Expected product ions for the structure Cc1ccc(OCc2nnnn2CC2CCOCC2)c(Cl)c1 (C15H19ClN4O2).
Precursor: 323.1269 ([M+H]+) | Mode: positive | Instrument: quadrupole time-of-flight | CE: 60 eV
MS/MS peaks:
77.039 20 C6H5+
79.055 58 C6H7+
81.070 43 C6H9+
85.052 24 C2H5N4+
89.040 24 C7H5+
91.055 55 C7H7+
99.000 19 C5H4Cl+
99.082 51 C6H11O+
107.050 39 C7H7O+
125.016 100 C7H6Cl+
127.032 21 C7H8Cl+
155.027 23 C8H8ClO+
CCS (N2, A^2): 176.8
